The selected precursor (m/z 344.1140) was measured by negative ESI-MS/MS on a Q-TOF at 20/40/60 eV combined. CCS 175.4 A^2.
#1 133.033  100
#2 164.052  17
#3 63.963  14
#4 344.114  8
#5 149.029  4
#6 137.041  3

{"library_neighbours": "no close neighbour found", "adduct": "[M-H]-", "formula": "C16H21F2NO3S", "precursor_ion": "C16H20F2NO3S-", "smiles": "C1CCC(S(=O)(=O)CCC(=O)NC(C)c2ccc(F)cc2F)C1", "name": "3-(cyclopentanesulfonyl)-N-[1-(2,4-difluorophenyl)ethyl]propanamide"}
